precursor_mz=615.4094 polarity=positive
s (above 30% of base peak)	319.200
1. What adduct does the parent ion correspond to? [2M+Na]+
2. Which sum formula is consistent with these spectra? C16H28N2O3
3. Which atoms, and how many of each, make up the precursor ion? C32H56N4NaO6+
4. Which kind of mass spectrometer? Bruker timsTOF Pro 2
5. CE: 40 eV
6. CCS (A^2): 247.5
